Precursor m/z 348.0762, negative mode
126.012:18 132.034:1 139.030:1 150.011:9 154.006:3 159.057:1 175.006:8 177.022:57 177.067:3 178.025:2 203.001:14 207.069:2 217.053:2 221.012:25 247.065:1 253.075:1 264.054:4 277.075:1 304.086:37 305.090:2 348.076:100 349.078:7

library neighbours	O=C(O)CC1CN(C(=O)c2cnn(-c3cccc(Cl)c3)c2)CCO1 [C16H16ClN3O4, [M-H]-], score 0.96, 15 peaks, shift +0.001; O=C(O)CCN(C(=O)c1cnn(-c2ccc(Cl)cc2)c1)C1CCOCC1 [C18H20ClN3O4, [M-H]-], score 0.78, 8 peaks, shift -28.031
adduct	[M-H]-
formula	C16H16ClN3O4
smiles	O=C(O)CC1CN(C(=O)c2cnn(-c3ccc(Cl)cc3)c2)CCO1
instrument	Bruker timsTOF Pro 2
collision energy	stepped 20/40/60 eV
ccs	179.1
